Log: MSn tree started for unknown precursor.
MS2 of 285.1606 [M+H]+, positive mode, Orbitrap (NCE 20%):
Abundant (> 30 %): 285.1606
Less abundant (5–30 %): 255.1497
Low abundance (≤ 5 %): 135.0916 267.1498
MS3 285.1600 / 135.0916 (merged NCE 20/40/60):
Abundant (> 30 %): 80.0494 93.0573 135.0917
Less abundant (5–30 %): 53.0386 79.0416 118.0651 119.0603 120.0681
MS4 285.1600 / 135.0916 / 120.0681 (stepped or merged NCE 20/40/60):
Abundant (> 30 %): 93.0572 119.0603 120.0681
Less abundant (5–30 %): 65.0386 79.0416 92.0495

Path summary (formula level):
C17H21N2O2+, minus C9H10O2 gives C8H11N2+, minus CH3 gives C7H8N2+
Q: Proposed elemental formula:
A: C17H20N2O2
Q: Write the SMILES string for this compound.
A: CCN(Cc1ccncc1)C(=O)C(CO)c1ccccc1
Q: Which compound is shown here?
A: tropicamide
